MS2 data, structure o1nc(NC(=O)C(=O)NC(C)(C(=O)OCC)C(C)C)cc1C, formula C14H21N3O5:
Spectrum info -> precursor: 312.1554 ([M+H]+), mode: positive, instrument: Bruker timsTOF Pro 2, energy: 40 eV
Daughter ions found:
dominant (30-100%) at m/z 125.0353.
intermediate (5-30%) at m/z 99.0557 86.0966 69.9927.
minor (0-5%) at m/z 83.0241 69.0701.
